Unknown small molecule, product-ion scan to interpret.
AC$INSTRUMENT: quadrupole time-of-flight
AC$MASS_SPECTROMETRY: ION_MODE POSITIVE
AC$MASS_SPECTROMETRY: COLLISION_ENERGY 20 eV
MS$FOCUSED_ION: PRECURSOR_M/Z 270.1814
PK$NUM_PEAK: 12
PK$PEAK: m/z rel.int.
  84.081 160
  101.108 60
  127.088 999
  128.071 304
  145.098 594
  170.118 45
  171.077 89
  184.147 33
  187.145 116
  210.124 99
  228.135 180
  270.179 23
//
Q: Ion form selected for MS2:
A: [M+H]+
Q: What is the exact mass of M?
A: 269.1739
Q: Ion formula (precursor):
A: C13H24N3O3+
Q: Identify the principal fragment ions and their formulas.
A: 145.098 C6H13N2O2+, 128.071 C6H10NO2+, 127.088 C6H11N2O+
Q: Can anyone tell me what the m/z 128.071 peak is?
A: C6H10NO2+
Q: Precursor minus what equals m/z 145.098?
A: C7H11NO
Q: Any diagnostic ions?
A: 84.081 = tetrahydropyridinium (piperidine type)
Q: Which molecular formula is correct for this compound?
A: C13H23N3O3
Q: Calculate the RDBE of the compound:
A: 4
Q: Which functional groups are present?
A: urea; carbamate; piperidine
Q: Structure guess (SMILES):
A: CC(C)OC(=O)N1CCC(NC(=O)NC2CC2)CC1
